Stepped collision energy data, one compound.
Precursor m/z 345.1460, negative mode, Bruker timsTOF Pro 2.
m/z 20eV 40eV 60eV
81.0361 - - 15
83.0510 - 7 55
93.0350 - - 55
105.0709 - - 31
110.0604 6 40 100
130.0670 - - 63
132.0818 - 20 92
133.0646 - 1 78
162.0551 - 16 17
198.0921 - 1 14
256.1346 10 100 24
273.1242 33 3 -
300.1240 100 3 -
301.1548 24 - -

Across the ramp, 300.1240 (C17H18NO4-) is the base peak at the low end and 110.0604 (C6H8NO-) at the high end.
Adduct: [M-H]-. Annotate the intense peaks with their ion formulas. 301.1548 C17H21N2O3-; 300.1240 C17H18NO4-; 273.1242 C15H17N2O3-; 198.0921 C13H12NO-; 162.0551 C9H8NO2-; 133.0646 C9H9O-; 132.0818 C9H10N-; 130.0670 C9H8N-. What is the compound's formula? C18H22N2O5. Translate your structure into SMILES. CCOc1ccccc1C(=O)N1CCN(C(=O)C2(C(=O)O)CC2)CC1.
